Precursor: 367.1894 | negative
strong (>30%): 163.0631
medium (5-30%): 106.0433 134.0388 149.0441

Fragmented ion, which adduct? [M-H]-
Formulas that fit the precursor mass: C21H27F3O2 (+1.0 ppm), C19H24N6O2 (+1.6 ppm), C24H26F2O (+4.1 ppm), C13H29ClN6O4 (+7.6 ppm), C12H29N6O5P (+8.1 ppm); 53 CHNOPSFCl formulas within 10 ppm
What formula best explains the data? C19H24N6O2
Q: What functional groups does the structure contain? amide; aniline nitrogen; benzene ring; pyrazole; pyrimidine
Connectivity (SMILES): c12ncn(CC(=O)NCCN(CC)c3ccccc3C)c(=O)c1cnn2C
MS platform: Bruker timsTOF Pro 2
Which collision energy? 40 eV
CCS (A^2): 189.9
